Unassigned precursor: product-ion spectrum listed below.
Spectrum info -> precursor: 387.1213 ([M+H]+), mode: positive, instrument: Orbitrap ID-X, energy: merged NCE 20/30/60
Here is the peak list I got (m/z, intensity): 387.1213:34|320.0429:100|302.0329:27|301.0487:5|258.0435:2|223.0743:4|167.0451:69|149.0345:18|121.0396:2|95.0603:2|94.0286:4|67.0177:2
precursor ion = C19H20ClN4O3+
fragments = 302.0329 C14H9ClN3O3+, 301.0487 C14H10ClN4O2+, 149.0345 C7H5N2O2+
formula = C19H19ClN4O3
groups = amide; benzene ring; pyrimidine; aryl chloride
smiles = Cn1cc(C(=O)NC2CCCC2)c2[nH]c(=O)n(-c3ccc(Cl)cc3)c(=O)c21
